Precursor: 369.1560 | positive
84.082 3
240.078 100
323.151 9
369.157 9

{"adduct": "[M+H]+", "neutral_mass": "368.1485", "candidate_formulas": "C19H20N4O4 (+0.7 ppm), C17H17FN8O (-6.0 ppm), C8H21F4N8O2P (+7.1 ppm); 85 CHNOPSFCl formulas within 10 ppm", "formula": "C19H20N4O4", "smiles": "Cc1nccc(C(=O)Nc2cccc(C(=O)N3CCCCC3C(=O)O)c2)n1", "instrument": "Bruker timsTOF Pro 2", "collision_energy": "20 eV", "ccs": "193.3"}
